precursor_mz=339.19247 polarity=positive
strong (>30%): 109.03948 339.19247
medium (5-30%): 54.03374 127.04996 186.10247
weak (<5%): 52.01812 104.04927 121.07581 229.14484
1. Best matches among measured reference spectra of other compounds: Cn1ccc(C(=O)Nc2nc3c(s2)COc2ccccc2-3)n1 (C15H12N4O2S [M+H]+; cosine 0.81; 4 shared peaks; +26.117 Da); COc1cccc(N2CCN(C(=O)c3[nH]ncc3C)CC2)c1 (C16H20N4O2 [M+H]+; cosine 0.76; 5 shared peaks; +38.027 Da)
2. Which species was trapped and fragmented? [M+H]+
3. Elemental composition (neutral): C18H22N6O
4. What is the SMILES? O=C(c1ccn(C)n1)N1CC2CN(c3ccc(C4CC4)nn3)CC2C1
5. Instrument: Orbitrap ID-X, MSn scans merged into one pseudo-MS2
6. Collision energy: stepped or merged NCE 20/40/45/60
